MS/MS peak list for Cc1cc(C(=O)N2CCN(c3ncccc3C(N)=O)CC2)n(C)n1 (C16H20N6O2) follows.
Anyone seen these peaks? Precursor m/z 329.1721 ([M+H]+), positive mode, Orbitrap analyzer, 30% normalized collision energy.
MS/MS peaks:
123.0553 <999> = C6H7N2O+, 149.0709 <75> = C8H9N2O+, 166.0975 <682> = C8H12N3O+, 172.0870 <178> = C10H10N3+, 174.0663 <67> = C9H8N3O+, 189.0897 <113> = C10H11N3O+, 190.0976 <202> = C10H12N3O+, 312.1457 <131> = C16H18N5O2+
